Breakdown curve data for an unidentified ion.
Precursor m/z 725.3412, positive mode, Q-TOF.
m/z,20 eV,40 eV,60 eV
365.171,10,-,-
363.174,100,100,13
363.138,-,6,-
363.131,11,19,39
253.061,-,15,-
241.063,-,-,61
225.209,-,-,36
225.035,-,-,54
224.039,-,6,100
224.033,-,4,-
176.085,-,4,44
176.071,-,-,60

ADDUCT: [2M+H]+
FRAGMENTS: 241.063 C10H13N2O3S+, 224.039 C10H10NO3S+
FORMULA: C19H26N2O3S
SMILES: O=C1CCCN1c1ccc(S(=O)(=O)N2CCCC3CCCCC32)cc1
